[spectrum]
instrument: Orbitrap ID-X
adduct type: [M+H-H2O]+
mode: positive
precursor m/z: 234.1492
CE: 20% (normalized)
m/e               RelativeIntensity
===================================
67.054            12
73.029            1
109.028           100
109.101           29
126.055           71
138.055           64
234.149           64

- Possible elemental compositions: C7H21N7OS (-1.4 ppm), C14H21NO3 (+1.4 ppm), C11H22FNO4 (-3.2 ppm), C9H22ClN5O (+4.8 ppm); 5 CHNOPSFCl formulas within 5 ppm
- What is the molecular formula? C14H21NO3
- Groups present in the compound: amide, alcohol, furan
- Structure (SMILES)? Cc1ccc(C(=O)NCC2(O)CCCCCC2)o1
